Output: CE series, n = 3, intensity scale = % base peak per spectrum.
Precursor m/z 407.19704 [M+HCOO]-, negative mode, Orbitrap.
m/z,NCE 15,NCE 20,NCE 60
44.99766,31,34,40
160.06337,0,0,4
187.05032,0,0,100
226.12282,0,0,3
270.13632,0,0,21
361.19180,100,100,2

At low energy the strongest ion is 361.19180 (C23H25N2O2-), but at high energy 187.05032 (C10H7N2O2-) outgrows it.
Main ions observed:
361.19180 C23H25N2O2-, 270.13632 C16H18N2O2-, 187.05032 C10H7N2O2-
Best-fit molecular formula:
C23H26N2O2
Please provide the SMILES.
O=C(Nc1ccc2c(c1)CCC(=O)N2Cc1ccccc1)C1CCCCC1
